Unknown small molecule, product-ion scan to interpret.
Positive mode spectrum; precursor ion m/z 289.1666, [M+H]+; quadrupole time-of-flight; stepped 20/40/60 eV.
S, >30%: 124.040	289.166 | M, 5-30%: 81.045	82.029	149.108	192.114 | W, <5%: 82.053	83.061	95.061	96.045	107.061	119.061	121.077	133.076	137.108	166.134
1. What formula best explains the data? C15H20N4O2
2. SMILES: Cc1nc(C(=O)N2CCC(Cc3ncc[nH]3)CC2)c(C)o1
3. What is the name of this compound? 1-(2,5-dimethyl-1,3-oxazole-4-carbonyl)-4-[(1H-imidazol-2-yl)methyl]piperidine
